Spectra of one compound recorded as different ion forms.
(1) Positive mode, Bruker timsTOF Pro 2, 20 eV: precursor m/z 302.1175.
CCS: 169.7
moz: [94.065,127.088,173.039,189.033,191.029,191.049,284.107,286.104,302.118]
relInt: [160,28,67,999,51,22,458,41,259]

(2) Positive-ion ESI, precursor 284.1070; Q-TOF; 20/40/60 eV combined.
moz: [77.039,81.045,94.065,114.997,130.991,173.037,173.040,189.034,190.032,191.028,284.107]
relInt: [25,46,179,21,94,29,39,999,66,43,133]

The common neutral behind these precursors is 301.1102 from 302.1175 as [M+H]+, 301.1103 from 284.1070 as [M+H-H2O]+.
formula: C12H19N3O4S
fragments: from the [M+H]+ precursor, 284.107 C12H18N3O3S+; 189.033 C6H9N2O3S+; 173.039 C6H9N2O2S+; 94.065 C6H8N+
name: 5-{[1-(2-methoxyethyl)-1H-pyrazol-4-yl]sulfonyl}-5-azaspiro[2.4]heptan-7-ol
smiles: COCCn1cc(S(=O)(=O)N2CC(O)C3(CC3)C2)cn1
